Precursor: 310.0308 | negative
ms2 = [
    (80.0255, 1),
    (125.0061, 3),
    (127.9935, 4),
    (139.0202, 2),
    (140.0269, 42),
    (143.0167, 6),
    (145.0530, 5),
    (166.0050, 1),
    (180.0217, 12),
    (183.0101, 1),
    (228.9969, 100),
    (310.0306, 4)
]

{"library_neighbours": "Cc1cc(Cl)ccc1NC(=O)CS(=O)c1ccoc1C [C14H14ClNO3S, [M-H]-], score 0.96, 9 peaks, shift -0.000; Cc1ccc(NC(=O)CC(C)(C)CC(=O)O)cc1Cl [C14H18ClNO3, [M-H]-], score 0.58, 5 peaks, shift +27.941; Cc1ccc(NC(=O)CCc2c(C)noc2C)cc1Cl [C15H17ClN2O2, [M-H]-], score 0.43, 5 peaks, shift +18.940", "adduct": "[M-H]-", "candidate_formulas": "C14H14ClNO3S (-0.7 ppm), C12H8ClF2N5O (-1.5 ppm), C7H5F4N7O3 (-3.0 ppm), C10H14ClNO8 (-8.7 ppm); 70 CHNOPSFCl formulas within 10 ppm", "formula": "C14H14ClNO3S", "smiles": "Cc1ccc(Cl)cc1NC(=O)CS(=O)c1ccoc1C", "instrument": "Bruker timsTOF Pro 2", "collision_energy": "20 eV", "ccs": "166.8"}
